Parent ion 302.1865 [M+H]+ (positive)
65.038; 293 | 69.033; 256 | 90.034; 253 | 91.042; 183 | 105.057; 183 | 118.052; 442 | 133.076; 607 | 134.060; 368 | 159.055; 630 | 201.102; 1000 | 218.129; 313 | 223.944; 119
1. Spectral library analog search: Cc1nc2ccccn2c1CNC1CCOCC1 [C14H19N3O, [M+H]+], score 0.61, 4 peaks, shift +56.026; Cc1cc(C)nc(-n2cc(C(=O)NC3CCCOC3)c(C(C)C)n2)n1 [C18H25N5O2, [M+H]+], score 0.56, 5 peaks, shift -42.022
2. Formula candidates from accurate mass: C8H25FN7O2P (+0.3 ppm), C9H25ClFN7O (-0.3 ppm), C17H23N3O2 (+0.7 ppm), C14H27ClF3N (+2.7 ppm); 10 CHNOPSFCl formulas within 5 ppm
3. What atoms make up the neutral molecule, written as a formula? C17H23N3O2
4. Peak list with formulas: 218.129 C12H16N3O+; 201.102 C12H13N2O+; 159.055 C9H7N2O+; 134.060 C8H8NO+; 133.076 C8H9N2+
5. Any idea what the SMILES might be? c1(C(C)=NNC(=O)CCCC)cccc(NC(=O)C2CC2)c1
6. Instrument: Orbitrap ID-X, MSn scans merged into one pseudo-MS2
7. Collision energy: stepped or merged NCE 20/30/40/60
